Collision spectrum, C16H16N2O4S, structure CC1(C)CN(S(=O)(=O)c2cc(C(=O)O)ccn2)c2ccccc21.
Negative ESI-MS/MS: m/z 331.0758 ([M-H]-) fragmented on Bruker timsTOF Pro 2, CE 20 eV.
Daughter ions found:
mz,intensity
146.0974,22
210.0592,100
223.1249,3
287.0865,23
331.0767,13
